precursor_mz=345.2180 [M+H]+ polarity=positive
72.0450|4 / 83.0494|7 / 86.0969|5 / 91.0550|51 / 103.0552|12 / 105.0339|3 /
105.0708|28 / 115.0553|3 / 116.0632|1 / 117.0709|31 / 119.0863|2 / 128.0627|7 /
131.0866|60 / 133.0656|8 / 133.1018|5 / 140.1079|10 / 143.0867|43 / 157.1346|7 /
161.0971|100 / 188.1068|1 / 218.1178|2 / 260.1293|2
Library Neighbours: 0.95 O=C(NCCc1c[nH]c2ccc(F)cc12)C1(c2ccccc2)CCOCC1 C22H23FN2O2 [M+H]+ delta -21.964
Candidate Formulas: C17H29FN2O4 (-1.2 ppm), C12H30ClFN6O2 (+1.3 ppm), C20H28N2O3 (+2.1 ppm), C10H26F2N8O3 (+3.3 ppm), C17H32N2O3S (-7.7 ppm); 27 CHNOPSFCl formulas within 10 ppm
Formula: C20H28N2O3
Fragments: 161.0971 C11H13O+; 143.0867 C11H11+; 140.1079 C8H14NO+; 131.0866 C10H11+; 117.0709 C9H9+; 105.0708 C8H9+; 103.0552 C8H7+; 91.0550 C7H7+
Rdbe: 8
Groups: amide, benzene ring
Smiles: O=C(CCNC(=O)C1(c2ccccc2)CCOCC1)NC1CCCC1
Instrument: Bruker timsTOF Pro 2
Collision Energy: 40 eV
Ccs: 191.8
